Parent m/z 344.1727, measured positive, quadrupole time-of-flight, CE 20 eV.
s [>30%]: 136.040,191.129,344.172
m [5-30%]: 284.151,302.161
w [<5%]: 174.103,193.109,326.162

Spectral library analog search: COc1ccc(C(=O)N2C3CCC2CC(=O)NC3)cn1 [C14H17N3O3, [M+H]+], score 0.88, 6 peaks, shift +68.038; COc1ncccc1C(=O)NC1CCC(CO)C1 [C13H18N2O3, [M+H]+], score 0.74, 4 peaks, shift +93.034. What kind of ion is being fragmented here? [M+H]+. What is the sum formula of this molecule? C17H21N5O3. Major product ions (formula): 326.162 C17H20N5O2+; 302.161 C15H20N5O2+; 284.151 C15H18N5O+; 191.129 C10H15N4+; 136.040 C7H6NO2+. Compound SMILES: COc1ccc(C(=O)N2CCCC(c3n[nH]cc3NC(C)=O)C2)cn1. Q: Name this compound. N-{3-[1-(6-methoxypyridine-3-carbonyl)piperidin-3-yl]-1H-pyrazol-4-yl}acetamide.
